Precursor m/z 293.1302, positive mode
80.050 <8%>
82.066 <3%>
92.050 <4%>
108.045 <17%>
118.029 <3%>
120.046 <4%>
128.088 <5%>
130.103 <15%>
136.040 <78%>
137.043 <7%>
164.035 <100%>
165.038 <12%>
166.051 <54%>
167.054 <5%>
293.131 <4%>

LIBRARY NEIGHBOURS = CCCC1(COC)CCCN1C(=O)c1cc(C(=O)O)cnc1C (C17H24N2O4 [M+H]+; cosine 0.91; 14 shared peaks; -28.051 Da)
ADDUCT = [M+H]+
CANDIDATE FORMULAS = C15H17FN2O3 (+2.1 ppm), C12H22Cl2N4 (+2.6 ppm), C9H19F3N2O5 (-5.8 ppm), C8H14F2N8O2 (+7.3 ppm); 30 CHNOPSFCl formulas within 10 ppm
FORMULA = C15H17FN2O3
GROUPS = carboxylic acid, amide, pyridine, pyrrolidine
SMILES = Cc1ncc(C(=O)O)cc1C(=O)N1CC2CCC2(CF)C1
NAME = rac-5-[(1R,5R)-1-(fluoromethyl)-3-azabicyclo[3.2.0]heptane-3-carbonyl]-6-methylpyridine-3-carboxylic acid
INSTRUMENT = Bruker timsTOF Pro 2
COLLISION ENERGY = 40 eV
CCS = 169.9
